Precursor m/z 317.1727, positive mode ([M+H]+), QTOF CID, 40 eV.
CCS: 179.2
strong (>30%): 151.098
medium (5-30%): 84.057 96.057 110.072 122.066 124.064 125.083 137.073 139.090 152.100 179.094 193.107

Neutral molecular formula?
C15H20N6O2
Best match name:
N-(6-methoxy-2-methylpyridin-3-yl)-3,7-dimethyl-5H,6H,7H,8H-[1,2,4]triazolo[4,3-a]pyrazine-6-carboxamide
Which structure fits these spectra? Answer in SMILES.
COc1ccc(NC(=O)C2Cn3c(C)nnc3CN2C)c(C)n1
